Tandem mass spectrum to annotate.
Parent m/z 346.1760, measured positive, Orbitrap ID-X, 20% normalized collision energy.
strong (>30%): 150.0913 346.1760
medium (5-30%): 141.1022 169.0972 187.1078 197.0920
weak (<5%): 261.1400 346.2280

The [M+H]+ assignment implies a neutral mass of 346.1760 - 1.0073 = 345.1687 Da.
24 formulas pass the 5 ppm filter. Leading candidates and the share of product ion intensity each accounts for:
C18H23N3O4 -0.4 ppm, 98%
C12H24N7O3P +2.6 ppm, 98%
C15H24FN3O5 -3.7 ppm, 98%
C11H20FN9O3 +4.1 ppm, 98%
Tied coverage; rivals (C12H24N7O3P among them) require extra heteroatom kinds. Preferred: C18H23N3O4, -0.4 ppm, RDBE 9.
Top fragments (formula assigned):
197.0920 C9H13N2O3+, loss of C9H11NO
169.0972 C8H13N2O2+, loss of C10H11NO2
150.0913 C9H12NO+, loss of C9H12N2O3
141.1022 C7H13N2O+, loss of C11H11NO3
Substructure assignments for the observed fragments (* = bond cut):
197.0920 *C(=O)CN1C(=O)NC(CC)(CC)C1=O
169.0972 *CN1C(=O)NC(CC)(CC)C1=O
150.0913 *N1CCc2ccc(O)cc2C1
Compound: C1(=O)N(CC(=O)N2CCc3ccc(O)cc3C2)C(=O)NC1(CC)CC; Formula: C18H23N3O4
